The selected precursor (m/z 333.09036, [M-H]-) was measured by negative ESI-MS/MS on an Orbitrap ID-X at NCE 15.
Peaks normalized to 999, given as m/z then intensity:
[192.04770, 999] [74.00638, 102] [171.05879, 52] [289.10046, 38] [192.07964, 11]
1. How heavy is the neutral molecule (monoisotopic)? 334.0987
2. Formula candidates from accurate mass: C11H18F4N2O3S (+0.6 ppm), C19H15ClN4 (-2.7 ppm), C16H18N2O4S (-3.3 ppm), C16H15FN2O5 (+3.4 ppm); 43 CHNOPSFCl formulas within 5 ppm
3. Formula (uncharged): C16H18N2O4S
4. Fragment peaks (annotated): 289.10046 C15H17N2O2S-; 74.00638 C2H4NS-
5. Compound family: Amino acids, peptides, and analogues
6. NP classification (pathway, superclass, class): Amino acids and Peptides; β-lactams
7. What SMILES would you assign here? CC1(C)SC2C(NC(=O)Cc3ccccc3)C(=O)N2C1C(=O)O
8. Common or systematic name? penicillin g
9. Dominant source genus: Penicillium
